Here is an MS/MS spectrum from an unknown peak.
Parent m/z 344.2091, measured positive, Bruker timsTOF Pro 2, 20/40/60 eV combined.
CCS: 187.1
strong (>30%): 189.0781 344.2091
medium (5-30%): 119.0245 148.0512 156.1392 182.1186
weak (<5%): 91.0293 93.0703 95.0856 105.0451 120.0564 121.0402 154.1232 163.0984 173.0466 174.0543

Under [M+H]+, neutral M equals 344.2091 - 1.0073 = 343.2018 Da.
Got 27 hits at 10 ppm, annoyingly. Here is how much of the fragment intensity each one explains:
C15H26FN5O3 -0.4 ppm, 90%
C18H25N5O2 +2.9 ppm, 100%
C13H26ClN9 +5.4 ppm, 93%
C18H25N5O2 explains m/z 156.1392 as C9H18NO+, a fragment for which C13H26ClN9 has no subformula.
Scoring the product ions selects C18H25N5O2 (mass error +2.9 ppm, RDBE 9).
With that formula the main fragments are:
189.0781 C9H9N4O+, loss of C9H17NO
182.1186 C10H16NO2+, loss of C8H10N4
156.1392 C9H18NO+, loss of C9H8N4O
Candidate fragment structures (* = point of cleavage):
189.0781 *C(=O)Nc1cnc2c(c1)c(C)nn2C
182.1186 *C(=O)N1CCCC1C1CCOCC1
156.1392 *N1CCCC1C1CCOCC1
Match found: C18H25N5O2 / Cc1nn(C)c2ncc(NC(=O)N3CCCC3C3CCOCC3)cc12
